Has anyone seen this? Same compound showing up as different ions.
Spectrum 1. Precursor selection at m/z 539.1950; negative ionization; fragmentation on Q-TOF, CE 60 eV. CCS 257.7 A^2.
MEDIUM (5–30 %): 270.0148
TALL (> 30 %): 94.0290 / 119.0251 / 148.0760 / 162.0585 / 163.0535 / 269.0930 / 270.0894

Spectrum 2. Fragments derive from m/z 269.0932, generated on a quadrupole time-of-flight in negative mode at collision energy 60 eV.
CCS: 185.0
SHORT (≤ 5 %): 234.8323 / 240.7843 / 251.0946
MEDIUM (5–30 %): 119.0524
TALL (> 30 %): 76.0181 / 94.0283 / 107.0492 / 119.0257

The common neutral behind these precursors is 270.1011 from 539.1950 as [2M-H]-, 270.1005 from 269.0932 as [M-H]-.
Elemental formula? C15H14N2O3
For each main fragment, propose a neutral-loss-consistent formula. from the [M-H]- precursor, 119.0257 C6H3N2O-, 107.0492 C7H7O-, 94.0283 C5H4NO-, 76.0181 C5H2N-
Molecule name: N-(3,4-dihydro-2H-1-benzopyran-3-yl)-6-hydroxypyridine-3-carboxamide
Resolved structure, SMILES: O=C(NC1COc2ccccc2C1)c1ccc(O)nc1
